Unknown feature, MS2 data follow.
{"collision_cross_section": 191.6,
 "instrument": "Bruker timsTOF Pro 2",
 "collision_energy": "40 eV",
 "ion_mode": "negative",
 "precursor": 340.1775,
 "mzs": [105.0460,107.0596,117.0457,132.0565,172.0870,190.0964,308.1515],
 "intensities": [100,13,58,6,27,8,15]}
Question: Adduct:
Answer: [M-H]-
Question: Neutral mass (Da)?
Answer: 341.1852
Question: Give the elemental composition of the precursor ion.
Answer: C18H22N5O2-
Question: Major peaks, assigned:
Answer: 308.1515 C17H18N5O-; 172.0870 C10H10N3-; 132.0565 C7H6N3-; 117.0457 C7H5N2-; 107.0596 C6H7N2-; 105.0460 C6H5N2-
Question: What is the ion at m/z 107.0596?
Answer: C6H7N2-
Question: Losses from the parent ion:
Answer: CH4O (methanol) to 308.1515
Question: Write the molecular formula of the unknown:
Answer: C18H23N5O2
Question: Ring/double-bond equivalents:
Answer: 10
Question: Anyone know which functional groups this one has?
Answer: amide; methoxy; aniline nitrogen; pyridine; pyrrolidine; imidazole
Question: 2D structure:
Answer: C1(OC)CC(c2ncc[nH]2)N(C(=O)c2ccc(NCC3CC3)nc2)C1
